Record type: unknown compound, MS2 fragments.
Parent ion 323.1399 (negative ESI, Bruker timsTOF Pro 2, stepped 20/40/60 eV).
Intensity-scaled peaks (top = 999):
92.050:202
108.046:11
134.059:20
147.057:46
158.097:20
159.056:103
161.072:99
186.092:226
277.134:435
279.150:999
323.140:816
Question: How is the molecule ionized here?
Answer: [M-H]-
Question: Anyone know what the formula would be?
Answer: C19H20N2O3
Question: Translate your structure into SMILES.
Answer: c1cc(C)ncc1C(=O)N1CCC(c2ccccc2C(=O)O)CC1
